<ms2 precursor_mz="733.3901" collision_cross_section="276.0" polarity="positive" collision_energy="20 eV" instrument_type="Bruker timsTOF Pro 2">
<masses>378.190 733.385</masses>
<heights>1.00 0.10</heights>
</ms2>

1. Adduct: [2M+Na]+
2. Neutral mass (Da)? 355.2008
3. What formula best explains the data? C19H25N5O2
